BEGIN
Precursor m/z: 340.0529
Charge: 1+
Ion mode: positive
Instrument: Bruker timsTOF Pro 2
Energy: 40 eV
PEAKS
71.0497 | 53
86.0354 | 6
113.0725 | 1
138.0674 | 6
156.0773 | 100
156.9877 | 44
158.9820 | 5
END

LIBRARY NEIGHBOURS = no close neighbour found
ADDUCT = [M+H]+
NEUTRAL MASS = 339.0444
FORMULA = C14H14ClN3O3S
FRAGMENTS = 156.9877 C7H6ClS+; 156.0773 C6H10N3O2+; 86.0354 C2H4N3O+; 71.0497 C4H7O+
GROUPS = amide, thioether, benzene ring, aryl chloride
SMILES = O=C(CSc1ccccc1Cl)Nc1nnc(C2CCCO2)o1
